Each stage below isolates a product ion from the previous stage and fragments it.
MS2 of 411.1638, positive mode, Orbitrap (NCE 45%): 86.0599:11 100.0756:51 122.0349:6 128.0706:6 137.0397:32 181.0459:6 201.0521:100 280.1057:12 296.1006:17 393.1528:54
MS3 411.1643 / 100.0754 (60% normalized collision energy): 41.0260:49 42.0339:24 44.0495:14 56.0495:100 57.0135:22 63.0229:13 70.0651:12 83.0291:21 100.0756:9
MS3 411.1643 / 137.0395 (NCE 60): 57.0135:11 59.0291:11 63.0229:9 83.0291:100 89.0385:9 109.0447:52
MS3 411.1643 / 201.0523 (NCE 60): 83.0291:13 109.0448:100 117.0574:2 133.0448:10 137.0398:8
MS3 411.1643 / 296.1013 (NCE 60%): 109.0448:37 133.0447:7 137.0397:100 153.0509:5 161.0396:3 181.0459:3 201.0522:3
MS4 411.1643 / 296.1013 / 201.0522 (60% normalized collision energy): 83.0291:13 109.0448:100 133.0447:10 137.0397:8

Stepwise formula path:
C19H22F3N4O3+, minus C14H12F3N3O2 gives C5H10NO+
C19H22F3N4O3+, minus C9H14N4O2 gives C10H8F3O+
C19H22F3N4O3+, minus C5H9NO2 gives C14H13F3N3O+, minus C4H5N3 gives C10H8F3O+
In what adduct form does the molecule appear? [M+H]+
Anyone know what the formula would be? C19H21F3N4O3
Elucidated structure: O=C(Nc1ccn(CC(=O)N2CCOCC2)n1)c1ccccc1CCC(F)(F)F
